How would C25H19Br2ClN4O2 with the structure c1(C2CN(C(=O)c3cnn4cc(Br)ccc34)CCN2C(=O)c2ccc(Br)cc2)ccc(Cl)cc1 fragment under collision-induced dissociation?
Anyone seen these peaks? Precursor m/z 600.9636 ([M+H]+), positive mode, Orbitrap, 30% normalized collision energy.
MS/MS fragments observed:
        mz        int        Ion
   182.944         10   C7H4BrO+
   222.950        100 C8H4BrN2O+
   225.986         10  C9H9BrNO+
